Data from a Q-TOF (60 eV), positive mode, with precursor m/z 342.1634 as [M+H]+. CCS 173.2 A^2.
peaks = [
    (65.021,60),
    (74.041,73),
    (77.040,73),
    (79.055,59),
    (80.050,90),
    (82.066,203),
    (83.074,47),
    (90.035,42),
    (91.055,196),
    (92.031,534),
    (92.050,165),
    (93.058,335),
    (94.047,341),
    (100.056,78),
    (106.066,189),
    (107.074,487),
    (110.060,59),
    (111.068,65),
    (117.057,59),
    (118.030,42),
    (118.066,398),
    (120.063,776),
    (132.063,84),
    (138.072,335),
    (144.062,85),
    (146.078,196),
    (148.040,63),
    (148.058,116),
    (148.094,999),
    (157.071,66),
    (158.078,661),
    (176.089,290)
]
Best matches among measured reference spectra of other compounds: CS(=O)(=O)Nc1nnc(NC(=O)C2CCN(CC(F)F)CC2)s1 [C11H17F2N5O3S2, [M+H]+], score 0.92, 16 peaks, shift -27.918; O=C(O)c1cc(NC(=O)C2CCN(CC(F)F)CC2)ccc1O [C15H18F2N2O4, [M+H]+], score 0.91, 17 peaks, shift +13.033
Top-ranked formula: C16H21F2N3O3
Substructures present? amide, tertiary amine, benzene ring, piperidine
Known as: N-[3-(carbamoylmethoxy)phenyl]-1-(2,2-difluoroethyl)piperidine-4-carboxamide
SMILES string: NC(=O)COc1cccc(NC(=O)C2CCN(CC(F)F)CC2)c1
